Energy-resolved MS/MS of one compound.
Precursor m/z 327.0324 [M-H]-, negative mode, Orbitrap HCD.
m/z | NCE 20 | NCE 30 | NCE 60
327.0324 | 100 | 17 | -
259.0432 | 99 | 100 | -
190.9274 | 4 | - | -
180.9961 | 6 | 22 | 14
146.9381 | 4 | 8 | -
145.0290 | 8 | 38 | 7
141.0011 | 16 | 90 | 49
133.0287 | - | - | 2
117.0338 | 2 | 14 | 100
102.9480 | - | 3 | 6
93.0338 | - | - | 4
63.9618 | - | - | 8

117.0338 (C8H5O-) becomes the base peak at high energy, while 327.0324 (C17H11O5S-) holds that role at low energy.
Chemical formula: C17H12O5S
Structure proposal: O=C(CS(=O)(=O)c1ccccc1)c1cc2ccccc2oc1=O
